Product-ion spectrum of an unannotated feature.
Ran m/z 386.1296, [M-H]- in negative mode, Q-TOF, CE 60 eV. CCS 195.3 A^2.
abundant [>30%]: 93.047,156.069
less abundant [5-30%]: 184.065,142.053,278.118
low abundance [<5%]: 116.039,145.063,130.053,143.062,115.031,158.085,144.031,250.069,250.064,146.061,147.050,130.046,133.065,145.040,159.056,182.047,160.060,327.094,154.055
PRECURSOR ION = C18H20N5O3S-
FORMULA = C18H21N5O3S
SMILES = N(C)(C)S(=O)(=O)c1ccc2c(c1)nc(CCC(=O)Nc1cccnc1)n2C
